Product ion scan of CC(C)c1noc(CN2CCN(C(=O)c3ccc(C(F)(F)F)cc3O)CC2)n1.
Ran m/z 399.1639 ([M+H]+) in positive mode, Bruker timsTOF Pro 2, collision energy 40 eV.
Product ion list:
      idx       M/Z Abundance
        1    70.066        26
        2    99.092      1000
        3   189.017       216
        4   232.059        55
        5   244.059        25
        6   258.074        28
        7   287.101       421
CCS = 198.9
